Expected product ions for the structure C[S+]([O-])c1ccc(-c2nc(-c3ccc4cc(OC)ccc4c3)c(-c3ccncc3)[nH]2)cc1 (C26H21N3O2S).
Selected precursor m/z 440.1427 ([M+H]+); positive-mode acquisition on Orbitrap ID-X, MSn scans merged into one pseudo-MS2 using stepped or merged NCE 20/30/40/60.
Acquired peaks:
**Large [above 30% of base peak]** 377.1526 [C25H19N3O+], 425.1195 [C25H19N3O2S+], 440.1430 [C26H22N3O2S+]
**Medium [5-30%]** 167.0732, 193.0761 [C13H9N2+], 194.0837 [C13H10N2+], 333.1262, 334.1339 [C23H16N3+]
